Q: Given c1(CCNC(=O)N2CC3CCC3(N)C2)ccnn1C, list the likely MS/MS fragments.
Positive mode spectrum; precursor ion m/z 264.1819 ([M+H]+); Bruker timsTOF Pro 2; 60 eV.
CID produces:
- +++ 30-100%: 109.0772,97.0407,77.0399
- ++ 5-30%: 96.0819,95.0614,94.0662,85.0405,83.0614,82.0663,81.0581,80.0504,79.0553
- + 0-5%: 97.0775,96.0696,94.0534,92.0511,81.0455,70.0295
